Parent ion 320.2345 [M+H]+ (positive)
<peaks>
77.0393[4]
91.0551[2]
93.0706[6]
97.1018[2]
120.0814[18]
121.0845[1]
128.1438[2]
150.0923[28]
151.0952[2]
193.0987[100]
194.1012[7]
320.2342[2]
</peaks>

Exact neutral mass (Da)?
319.2260
Deduce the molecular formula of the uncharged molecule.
C18H29N3O2
Annotate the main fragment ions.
193.0987 C10H13N2O2+; 150.0923 C9H12NO+; 120.0814 C8H10N+; 93.0706 C7H9+
Can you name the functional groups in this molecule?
methoxy, urea, pyridine
Predicted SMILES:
N(C)(C(=O)NCc1ncc(C)c(OC)c1C)C1CCCCCC1
Which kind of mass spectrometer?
Bruker timsTOF Pro 2
CE:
stepped 20/40/60 eV
CCS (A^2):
184.6
